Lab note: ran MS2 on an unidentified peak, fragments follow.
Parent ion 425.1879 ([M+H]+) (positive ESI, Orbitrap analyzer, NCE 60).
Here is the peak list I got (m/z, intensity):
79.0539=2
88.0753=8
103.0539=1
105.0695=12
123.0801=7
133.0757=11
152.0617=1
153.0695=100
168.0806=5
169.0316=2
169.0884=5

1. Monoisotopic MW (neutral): 424.1821
2. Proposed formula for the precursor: C24H29N2O3S+
3. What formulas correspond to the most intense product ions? 168.0806 C12H10N+, 105.0695 C8H9+, 88.0753 C4H10NO+
4. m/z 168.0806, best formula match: C12H10N+
5. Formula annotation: C24H28N2O3S
6. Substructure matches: tertiary amine; sulfonamide; benzene ring; morpholine
7. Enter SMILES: Cc1ccc(S(=O)(=O)NCC(c2cccc3ccccc23)N2CCOCC2)cc1C
